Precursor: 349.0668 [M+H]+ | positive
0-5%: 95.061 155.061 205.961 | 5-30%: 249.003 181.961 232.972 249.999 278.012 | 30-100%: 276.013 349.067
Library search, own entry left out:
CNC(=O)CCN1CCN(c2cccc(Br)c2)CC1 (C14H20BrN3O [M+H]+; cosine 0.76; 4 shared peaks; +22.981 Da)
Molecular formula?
C15H17BrN4O
Parent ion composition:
C15H18BrN4O+
Single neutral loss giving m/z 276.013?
C3H7NO
Annotated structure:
CCNC(=O)C(C)Nc1ccnc(-c2ccc(Br)cc2)n1
Which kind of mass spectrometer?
Bruker timsTOF Pro 2
Collision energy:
20/40/60 eV combined
Collision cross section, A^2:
180.6
